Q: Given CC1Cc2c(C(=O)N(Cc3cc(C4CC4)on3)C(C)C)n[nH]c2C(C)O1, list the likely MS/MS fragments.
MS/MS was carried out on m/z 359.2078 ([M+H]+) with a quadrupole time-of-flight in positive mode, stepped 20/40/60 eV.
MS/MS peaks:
large, over 30%: 179.083, 135.056
medium, 5 to 30%: 317.161, 181.134, 359.208, 208.109, 67.018, 299.150, 250.155, 139.087
small, up to 5%: 77.039, 161.072
